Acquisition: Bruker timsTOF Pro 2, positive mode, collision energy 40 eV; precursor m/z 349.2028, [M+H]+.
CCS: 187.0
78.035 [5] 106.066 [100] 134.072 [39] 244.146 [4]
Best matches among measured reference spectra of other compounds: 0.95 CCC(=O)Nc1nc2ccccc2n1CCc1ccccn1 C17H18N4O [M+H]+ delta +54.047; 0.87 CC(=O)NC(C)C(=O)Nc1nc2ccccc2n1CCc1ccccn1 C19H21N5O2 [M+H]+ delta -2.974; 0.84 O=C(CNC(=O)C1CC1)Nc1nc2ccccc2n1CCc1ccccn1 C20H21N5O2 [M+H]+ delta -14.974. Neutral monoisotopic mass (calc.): 348.1950. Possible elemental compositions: C13H26ClFN8 (+0.6 ppm), C21H24N4O (+1.5 ppm), C13H28F4N4S (-4.5 ppm), C21H29FOS (+9.2 ppm); 35 CHNOPSFCl formulas within 10 ppm. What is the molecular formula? C21H24N4O. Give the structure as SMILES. O=C(CCC1CCC1)Nc1nc2ccccc2n1CCc1ccccn1.
